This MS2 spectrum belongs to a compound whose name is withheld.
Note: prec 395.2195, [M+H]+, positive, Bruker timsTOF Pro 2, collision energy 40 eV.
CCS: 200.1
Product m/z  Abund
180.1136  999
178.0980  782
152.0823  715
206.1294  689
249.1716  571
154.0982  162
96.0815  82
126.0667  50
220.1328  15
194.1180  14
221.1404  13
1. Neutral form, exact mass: 394.2117
2. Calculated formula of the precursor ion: C21H27N6O2+
3. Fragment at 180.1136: C9H14N3O+
4. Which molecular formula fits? C21H26N6O2
5. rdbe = 12
6. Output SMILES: CCOc1cc(C)nc(N2CCN(C(C)c3nc4ccccc4c(=O)[nH]3)CC2)n1
7. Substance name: 2-{1-[4-(4-ethoxy-6-methylpyrimidin-2-yl)piperazin-1-yl]ethyl}-3,4-dihydroquinazolin-4-one
